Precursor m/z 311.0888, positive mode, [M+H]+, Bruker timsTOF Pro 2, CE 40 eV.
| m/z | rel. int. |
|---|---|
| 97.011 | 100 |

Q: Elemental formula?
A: C14H18N2O2S2
Q: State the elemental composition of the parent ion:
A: C14H19N2O2S2+
Q: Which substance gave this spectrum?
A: N,N-dimethyl-2-({[(thiophen-2-yl)methyl]amino}methyl)benzene-1-sulfonamide
Q: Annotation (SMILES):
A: O=S(=O)(c1ccccc1CNCc1cccs1)N(C)C
